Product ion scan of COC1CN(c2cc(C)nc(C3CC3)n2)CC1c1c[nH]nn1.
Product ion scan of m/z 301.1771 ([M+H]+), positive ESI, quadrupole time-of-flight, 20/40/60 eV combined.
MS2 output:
ABUNDANT | 301.178 [C15H21N6O+]
LESS ABUNDANT | 273.171 133.077 [C8H9N2+] 162.103 [C9H12N3+] 150.103 [C8H12N3+] 174.103 [C10H12N3+] 200.118 [C12H14N3+] 148.089 [C8H10N3+]
